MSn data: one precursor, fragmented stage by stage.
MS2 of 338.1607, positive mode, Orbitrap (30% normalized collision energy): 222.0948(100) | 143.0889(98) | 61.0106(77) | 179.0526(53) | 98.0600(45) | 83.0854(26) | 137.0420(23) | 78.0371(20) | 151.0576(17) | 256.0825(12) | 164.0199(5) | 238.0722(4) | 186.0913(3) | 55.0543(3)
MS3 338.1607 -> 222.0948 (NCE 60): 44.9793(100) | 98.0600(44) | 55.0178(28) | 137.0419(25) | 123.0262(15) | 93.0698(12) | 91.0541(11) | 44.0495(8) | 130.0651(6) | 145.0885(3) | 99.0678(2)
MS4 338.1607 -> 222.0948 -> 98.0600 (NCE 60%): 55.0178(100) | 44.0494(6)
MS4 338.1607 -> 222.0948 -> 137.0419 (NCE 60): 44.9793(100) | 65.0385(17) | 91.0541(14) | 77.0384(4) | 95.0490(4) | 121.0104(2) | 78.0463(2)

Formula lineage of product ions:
C18H28NOS2+ -(C6H12S)-> C12H16NOS+ -(C7H8S)-> C5H8NO+
C18H28NOS2+ -(C6H12S)-> C12H16NOS+ -(C4H7NO)-> C8H9S+
Precursor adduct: [M+H]+. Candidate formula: C18H27NOS2. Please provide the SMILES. Cc1ccc(SCCC(=O)NCCSC2CCCCC2)cc1.
